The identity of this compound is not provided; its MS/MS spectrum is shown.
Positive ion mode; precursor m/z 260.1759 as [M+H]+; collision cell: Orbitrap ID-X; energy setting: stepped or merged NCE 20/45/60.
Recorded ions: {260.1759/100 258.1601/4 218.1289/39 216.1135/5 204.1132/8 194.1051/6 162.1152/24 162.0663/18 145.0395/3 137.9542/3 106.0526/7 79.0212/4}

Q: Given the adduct [M+H]+, what is the neutral mass? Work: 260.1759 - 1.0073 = 259.1686 Da.
Q: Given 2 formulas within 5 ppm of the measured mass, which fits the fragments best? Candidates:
C15H21N3O +0.6 ppm, 90%
C12H22FN3O2 -3.8 ppm, 0%
Result: C15H21N3O explains the most MS/MS signal at +0.6 ppm, RDBE 7.
Explaining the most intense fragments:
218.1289 C12H16N3O+, loss of C3H6
216.1135 C12H14N3O+, loss of C3H8
204.1132 C11H14N3O+, loss of C4H8
162.1152 C10H14N2+, loss of C5H8NO
162.0663 C8H8N3O+, loss of C7H14
106.0526 C6H6N2+, loss of C9H16NO
Substructures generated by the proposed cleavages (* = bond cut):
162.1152 *c1ccnc(N2CCC(C)C2)c1
Structure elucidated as CC1CN(C(=O)c2ccnc(N3CCC(C)C3)c2)C1; its formula is C15H21N3O.
